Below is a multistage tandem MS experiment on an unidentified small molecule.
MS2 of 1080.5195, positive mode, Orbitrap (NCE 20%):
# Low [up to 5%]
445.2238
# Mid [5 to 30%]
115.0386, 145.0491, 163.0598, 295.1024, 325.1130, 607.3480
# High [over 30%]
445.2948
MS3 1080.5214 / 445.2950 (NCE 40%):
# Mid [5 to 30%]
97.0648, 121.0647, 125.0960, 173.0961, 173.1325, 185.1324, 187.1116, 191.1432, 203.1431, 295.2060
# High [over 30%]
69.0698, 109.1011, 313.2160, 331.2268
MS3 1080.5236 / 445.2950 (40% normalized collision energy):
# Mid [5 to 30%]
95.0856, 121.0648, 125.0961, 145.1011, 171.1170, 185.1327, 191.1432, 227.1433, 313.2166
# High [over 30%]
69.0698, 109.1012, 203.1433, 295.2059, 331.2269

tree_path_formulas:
C50H82NO24+, minus C23H41NO19 gives C27H41O5+
C50H82NO24+, minus C23H41NO19 gives C27H41O5+
Precursor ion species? [M+NH4]+
Chemical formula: C50H78O24
Any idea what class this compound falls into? Steroids and steroid derivatives / Steroidal glycosides
Anyone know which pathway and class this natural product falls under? Terpenoids / Steroids
Translate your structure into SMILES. OC1C(O)COC(OC2C(O)C(CO)OC(OC3C(CO)OC(OC4CC5CCC6C(=CC(=O)C7(C)C6CC6OC8(CCC(C)CO8)C(C)C67)C5(C)CC4O)C(O)C3O)C2OC2OC(CO)C(O)C(O)C2O)C1O
Usual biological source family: Asparagaceae
